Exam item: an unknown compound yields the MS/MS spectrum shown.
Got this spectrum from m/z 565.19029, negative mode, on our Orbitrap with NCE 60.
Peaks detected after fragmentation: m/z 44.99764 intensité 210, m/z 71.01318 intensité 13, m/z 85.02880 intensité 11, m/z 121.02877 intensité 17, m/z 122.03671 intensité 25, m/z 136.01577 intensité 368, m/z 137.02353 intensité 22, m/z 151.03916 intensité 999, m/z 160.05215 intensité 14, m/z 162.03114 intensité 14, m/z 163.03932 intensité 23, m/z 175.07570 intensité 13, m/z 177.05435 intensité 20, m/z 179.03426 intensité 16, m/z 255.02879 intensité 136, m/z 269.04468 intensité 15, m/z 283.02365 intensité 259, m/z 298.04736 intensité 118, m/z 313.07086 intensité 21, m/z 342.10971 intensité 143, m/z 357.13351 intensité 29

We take [M+HCOO]-, so the intact neutral weighs 565.19029 - 44.9982 = 520.1921 Da.
5 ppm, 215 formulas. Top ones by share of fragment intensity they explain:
C28H26F2N4O4 -0.2 ppm, 100%
C30H32O6S +0.2 ppm, 100%
C28H34F2O3S2 +0.7 ppm, 100%
C26H29ClN8S -0.7 ppm, 100%
C26H32O11 -4.6 ppm, 100%
Tied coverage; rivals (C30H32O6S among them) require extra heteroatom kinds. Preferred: C26H32O11, -4.6 ppm, RDBE 11.
Going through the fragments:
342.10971 C19H18O6-, loss of C8H15O7
151.03916 C8H7O3-, loss of C19H26O10
136.01577 C7H4O3-, loss of C20H29O10
44.99764 CHO2-, loss of C26H32O11
Annotated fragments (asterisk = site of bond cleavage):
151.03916 *OC(*)c1ccc(O)c(OC)c1
Compound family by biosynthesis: Shikimates and Phenylpropanoids / Lignans
The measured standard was Epipinoresinol-4'-O-|A-D-glucoside (C26H32O11), SMILES COc1cc(C2OCC3C(c4ccc(OC5OC(CO)C(O)C(O)C5O)c(OC)c4)OCC23)ccc1O.
